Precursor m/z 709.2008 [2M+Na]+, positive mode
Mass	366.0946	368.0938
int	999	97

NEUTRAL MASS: 343.1054
FORMULA: C16H19F2NO3S
FRAGMENTS: 366.0946 C16H19F2NNaO3S+
INSTRUMENT: Bruker timsTOF Pro 2
COLLISION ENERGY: 60 eV
CCS: 258.9
